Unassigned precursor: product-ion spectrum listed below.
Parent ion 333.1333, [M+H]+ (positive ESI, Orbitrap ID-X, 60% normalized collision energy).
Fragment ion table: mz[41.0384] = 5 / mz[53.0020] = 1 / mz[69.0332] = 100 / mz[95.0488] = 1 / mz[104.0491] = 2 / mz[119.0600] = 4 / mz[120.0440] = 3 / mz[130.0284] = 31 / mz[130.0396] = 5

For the [M+H]+ case the neutral comes to 333.1333 - 1.0073 = 332.1260 Da.
Exam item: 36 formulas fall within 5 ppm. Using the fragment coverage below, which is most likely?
C14H16F4N4O 0.0 ppm, 100%
C12H13FN10O +0.7 ppm, 100%
C9H14F2N10O2 -2.7 ppm, 100%
C19H16N4O2 -3.9 ppm, 100%
C10H18FN8O2P -4.3 ppm, 100%
Result: C19H16N4O2 (-3.9 ppm, RDBE 14). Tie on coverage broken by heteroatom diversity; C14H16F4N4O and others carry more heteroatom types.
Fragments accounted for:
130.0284 C8H4NO+, loss of C11H13N3O
120.0440 C7H6NO+, loss of C12H11N3O
119.0600 C7H7N2+, loss of C12H10N2O2
69.0332 C4H5O+, loss of C15H12N4O
41.0384 C3H5+, loss of C16H12N4O2
Substructure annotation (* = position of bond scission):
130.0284 *C(=O)c1cccc(C#N)c1
120.0440 *NC(=O)c1cccc(*)c1
The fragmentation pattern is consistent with CC(Cc1nc(-c2ccccc2)no1)NC(=O)c1cccc(C#N)c1, formula C19H16N4O2.
